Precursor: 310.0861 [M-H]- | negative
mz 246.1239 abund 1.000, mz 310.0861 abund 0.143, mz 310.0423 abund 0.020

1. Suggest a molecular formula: C13H17N3O4S
2. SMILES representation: CNS(=O)(=O)c1ccc(C(=O)N2CCOCC23CC3)cn1
3. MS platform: Orbitrap ID-X
4. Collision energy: NCE 15
